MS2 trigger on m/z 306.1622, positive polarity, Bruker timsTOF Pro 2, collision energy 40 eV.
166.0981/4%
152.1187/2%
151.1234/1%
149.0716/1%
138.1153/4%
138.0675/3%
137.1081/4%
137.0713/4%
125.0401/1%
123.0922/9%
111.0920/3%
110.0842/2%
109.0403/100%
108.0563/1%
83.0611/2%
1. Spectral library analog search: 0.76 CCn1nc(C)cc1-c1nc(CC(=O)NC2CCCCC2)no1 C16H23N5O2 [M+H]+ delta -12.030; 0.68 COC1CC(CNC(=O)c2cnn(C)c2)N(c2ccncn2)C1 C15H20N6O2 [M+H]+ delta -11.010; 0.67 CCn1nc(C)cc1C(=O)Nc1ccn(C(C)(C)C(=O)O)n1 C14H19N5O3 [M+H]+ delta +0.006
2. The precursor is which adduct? [M+H]+
3. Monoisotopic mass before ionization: 305.1540
4. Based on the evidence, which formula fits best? C16H20FN3O2
5. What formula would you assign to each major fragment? 137.0713 C7H9N2O+; 111.0920 C6H11N2+
6. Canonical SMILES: C(NC(=O)c1cc(C)nn1CC)C(C)Oc1cccc(F)c1
